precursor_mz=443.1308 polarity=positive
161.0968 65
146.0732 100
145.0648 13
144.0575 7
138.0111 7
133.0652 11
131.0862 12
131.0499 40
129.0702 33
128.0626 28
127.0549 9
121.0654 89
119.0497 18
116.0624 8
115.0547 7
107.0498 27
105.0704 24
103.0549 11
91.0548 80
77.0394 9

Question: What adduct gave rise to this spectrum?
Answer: [M+H]+
Question: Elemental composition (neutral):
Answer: C22H23ClN4O2S
Question: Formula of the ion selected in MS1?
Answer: C22H24ClN4O2S+
Question: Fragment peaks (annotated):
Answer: 161.0968 C11H13O+; 131.0499 C9H7O+; 129.0702 C10H9+; 121.0654 C8H9O+; 91.0548 C7H7+
Question: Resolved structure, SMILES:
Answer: COc1ccc(C(NC(=O)CSc2nnc(-c3ccc(Cl)cc3)n2C)C2CC2)cc1
Question: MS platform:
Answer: Bruker timsTOF Pro 2
Question: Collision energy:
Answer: 60 eV
Question: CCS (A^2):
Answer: 212.6
